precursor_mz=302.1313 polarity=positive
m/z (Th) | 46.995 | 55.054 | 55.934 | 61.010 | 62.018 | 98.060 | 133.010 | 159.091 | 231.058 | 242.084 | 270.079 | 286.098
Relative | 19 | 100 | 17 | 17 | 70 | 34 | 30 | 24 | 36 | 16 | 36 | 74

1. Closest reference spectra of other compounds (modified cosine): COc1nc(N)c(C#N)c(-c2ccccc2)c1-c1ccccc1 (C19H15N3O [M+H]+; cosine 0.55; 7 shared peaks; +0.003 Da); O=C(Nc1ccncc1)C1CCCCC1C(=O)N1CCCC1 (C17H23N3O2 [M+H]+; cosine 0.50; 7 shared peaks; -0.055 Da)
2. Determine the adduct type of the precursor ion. [M+H]+
3. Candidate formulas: C18H20ClNO (+2.3 ppm), C16H19N3OS (-2.9 ppm), C7H18F2N7O2P (+4.2 ppm); 17 CHNOPSFCl formulas within 5 ppm
4. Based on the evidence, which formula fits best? C16H19N3OS
5. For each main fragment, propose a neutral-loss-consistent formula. 231.058 C12H11N2OS+, 98.060 C5H8NO+, 55.054 C4H7+
6. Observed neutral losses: C4H9N (pyrrolidine) to 231.058
7. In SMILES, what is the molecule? CN(C)c1nc(-c2ccccc2)c(C(=O)N2CCCC2)s1
8. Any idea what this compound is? N,N-dimethyl-4-phenyl-5-(1-pyrrolidinylcarbonyl)-1,3-thiazol-2-amine
9. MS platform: Orbitrap ID-X
10. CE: 60% (normalized)
